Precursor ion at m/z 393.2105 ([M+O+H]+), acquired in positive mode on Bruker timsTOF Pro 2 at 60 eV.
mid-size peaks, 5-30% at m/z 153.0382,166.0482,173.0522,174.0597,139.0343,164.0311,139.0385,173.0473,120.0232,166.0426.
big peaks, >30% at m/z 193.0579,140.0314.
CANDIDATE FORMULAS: C15H32N6OS2 (+1.1 ppm), C20H26F2N4O (+2.2 ppm), C21H35Cl2F (-4.5 ppm), C16H33N4O2PS (+5.6 ppm), C20H31F3OS (+9.4 ppm); 50 CHNOPSFCl formulas within 10 ppm
FORMULA: C20H26F2N4O
RDBE: 9
SMILES: CC(C)(C)C(=O)N1CCCN(Cc2ccn(-c3c(F)cccc3F)n2)CC1
